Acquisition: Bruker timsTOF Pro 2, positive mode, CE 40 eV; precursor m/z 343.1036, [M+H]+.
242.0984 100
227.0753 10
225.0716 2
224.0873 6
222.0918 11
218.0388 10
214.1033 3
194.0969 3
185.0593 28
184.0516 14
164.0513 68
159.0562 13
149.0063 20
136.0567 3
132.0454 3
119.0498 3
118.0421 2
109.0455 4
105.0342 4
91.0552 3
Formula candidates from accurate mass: C12H10F4N8 (-0.4 ppm), C11H15ClN8O3 (+2.2 ppm), C17H21ClFO2P (+3.4 ppm), C17H15FN4OS (+3.7 ppm), C15H15N6O2P (-9.0 ppm); 88 CHNOPSFCl formulas within 10 ppm
Q: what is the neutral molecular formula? C17H15FN4OS
Which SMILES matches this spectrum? Cc1cc(NC(=O)c2ccccc2CSc2nnc[nH]2)ccc1F
